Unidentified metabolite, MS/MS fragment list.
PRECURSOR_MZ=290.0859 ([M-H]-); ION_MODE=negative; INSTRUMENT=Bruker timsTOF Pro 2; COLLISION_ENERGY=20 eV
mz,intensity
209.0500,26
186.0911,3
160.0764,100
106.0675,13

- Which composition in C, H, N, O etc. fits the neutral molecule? C15H17NO3S
- Annotation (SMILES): Cc1ccccc1NC(=O)C(C)S(=O)c1ccoc1C
- Substance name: 2-[(2-methylfuran-3-yl)sulfinyl]-N-(2-methylphenyl)propanamide
